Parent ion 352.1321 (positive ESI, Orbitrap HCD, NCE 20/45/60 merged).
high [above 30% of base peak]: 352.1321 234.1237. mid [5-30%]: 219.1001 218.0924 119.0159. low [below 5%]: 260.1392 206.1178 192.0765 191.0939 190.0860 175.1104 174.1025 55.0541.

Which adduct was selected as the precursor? [M+H]+. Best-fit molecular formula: C16H21N3O4S. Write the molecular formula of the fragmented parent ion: C16H22N3O4S+. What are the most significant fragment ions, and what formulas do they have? 234.1237 C12H16N3O2+, 219.1001 C11H13N3O2+, 119.0159 C4H7O2S+. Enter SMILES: COC(=O)c1cc(C(C)C)nc2c1c(C)nn2C1CCS(=O)(=O)C1.
